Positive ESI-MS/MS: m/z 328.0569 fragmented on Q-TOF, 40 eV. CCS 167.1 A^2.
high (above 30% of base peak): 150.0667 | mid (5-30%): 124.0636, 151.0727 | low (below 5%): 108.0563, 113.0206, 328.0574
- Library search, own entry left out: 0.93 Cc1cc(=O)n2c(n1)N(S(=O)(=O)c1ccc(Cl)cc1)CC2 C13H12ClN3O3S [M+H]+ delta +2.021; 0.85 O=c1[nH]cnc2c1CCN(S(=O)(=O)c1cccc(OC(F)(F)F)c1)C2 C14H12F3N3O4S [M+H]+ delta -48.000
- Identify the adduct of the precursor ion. [M+H]+
- What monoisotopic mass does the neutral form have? 327.0489
- Which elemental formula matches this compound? C13H11F2N3O3S
- Main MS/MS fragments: 150.0667 C7H8N3O+, 124.0636 C6H8N2O+
- Structure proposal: Cc1cc(=O)n2c(n1)N(S(=O)(=O)c1cc(F)cc(F)c1)CC2
- Putative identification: 1-(3,5-difluorobenzenesulfonyl)-7-methyl-1H,2H,3H,5H-imidazo[1,2-a]pyrimidin-5-one
